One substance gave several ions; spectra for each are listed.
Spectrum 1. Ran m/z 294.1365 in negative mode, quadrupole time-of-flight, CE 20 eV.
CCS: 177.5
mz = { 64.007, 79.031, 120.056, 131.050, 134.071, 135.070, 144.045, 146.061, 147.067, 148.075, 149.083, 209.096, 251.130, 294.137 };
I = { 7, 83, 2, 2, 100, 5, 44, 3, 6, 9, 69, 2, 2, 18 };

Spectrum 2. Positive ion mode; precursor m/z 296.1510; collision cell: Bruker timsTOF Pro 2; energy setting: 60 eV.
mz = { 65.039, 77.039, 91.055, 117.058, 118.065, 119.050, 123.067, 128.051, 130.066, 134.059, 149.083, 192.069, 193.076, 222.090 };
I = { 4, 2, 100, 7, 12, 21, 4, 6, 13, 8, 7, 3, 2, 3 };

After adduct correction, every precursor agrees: 295.1438 from 294.1365 as [M-H]-; 295.1437 from 296.1510 as [M+H]+.
Formula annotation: C16H17N5O. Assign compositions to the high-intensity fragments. from the [M+H]+ precursor, 134.059 C8H8NO+, 130.066 C9H8N+, 119.050 C8H7O+, 118.065 C8H8N+, 91.055 C7H7+. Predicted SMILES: CCc1nn(C)c2[nH]nc(NC(=O)C3Cc4ccccc43)c12.
